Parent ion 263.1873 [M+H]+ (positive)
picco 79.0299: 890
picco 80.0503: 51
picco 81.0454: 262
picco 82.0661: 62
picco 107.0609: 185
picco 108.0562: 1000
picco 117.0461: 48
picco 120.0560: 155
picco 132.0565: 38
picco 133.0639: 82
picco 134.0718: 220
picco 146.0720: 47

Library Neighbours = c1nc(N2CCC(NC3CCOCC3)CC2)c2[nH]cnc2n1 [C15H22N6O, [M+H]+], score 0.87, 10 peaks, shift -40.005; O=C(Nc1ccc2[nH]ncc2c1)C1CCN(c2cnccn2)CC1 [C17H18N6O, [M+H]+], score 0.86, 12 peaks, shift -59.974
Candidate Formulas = C14H22N4O (+2.5 ppm), C14H30S2 (+4.3 ppm), C13H27ClN2O (-4.5 ppm), C13H26O5 (+7.6 ppm), C7H19FN10 (+8.4 ppm); 7 CHNOPSFCl formulas within 10 ppm
Formula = C14H22N4O
Fragments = 134.0718 C7H8N3+, 108.0562 C5H6N3+, 107.0609 C6H7N2+, 81.0454 C4H5N2+, 79.0299 C4H3N2+
Smiles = CC1CN(C2CCN(c3cnccn3)CC2)CCO1
Name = 2-methyl-4-[1-(pyrazin-2-yl)piperidin-4-yl]morpholine
Instrument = Bruker timsTOF Pro 2
Collision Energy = 60 eV
Ccs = 159.2
